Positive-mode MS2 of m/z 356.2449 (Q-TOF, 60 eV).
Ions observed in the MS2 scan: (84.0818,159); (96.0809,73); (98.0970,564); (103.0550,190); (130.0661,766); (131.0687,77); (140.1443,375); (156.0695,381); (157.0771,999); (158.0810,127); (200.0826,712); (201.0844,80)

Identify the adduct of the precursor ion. [M+H]+. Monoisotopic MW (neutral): 355.2372. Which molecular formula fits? C20H29N5O. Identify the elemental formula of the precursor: C20H30N5O+. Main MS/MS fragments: 200.0826 C11H10N3O+; 157.0771 C10H9N2+; 98.0970 C6H12N+. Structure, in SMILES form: CCCCN1CCC(NC(=O)NCc2ccccc2-n2ccnc2)CC1.
